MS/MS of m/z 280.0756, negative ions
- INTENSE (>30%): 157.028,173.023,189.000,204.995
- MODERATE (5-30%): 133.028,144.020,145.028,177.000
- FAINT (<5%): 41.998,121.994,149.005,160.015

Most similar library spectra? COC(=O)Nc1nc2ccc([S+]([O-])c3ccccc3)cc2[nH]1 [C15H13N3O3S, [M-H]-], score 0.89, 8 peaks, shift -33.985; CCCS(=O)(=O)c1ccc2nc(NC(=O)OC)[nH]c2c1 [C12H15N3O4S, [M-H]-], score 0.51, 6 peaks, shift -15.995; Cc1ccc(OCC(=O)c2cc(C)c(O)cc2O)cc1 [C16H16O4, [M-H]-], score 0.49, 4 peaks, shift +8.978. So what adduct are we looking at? [M-H]-. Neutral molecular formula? C12H15N3O3S. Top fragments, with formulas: 204.995 C8H3N3O2S-, 189.000 C8H3N3OS-, 173.023 C8H3N3O2-, 157.028 C8H3N3O-, 145.028 C7H3N3O-. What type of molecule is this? Benzimidazoles. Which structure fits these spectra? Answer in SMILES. COC(=O)Nc1nc2ccc([S+]([O-])CCC)cc2[nH]1. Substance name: Ricobendazole. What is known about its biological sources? Penicillium solitum. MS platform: Orbitrap ID-X. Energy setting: 60% (normalized).
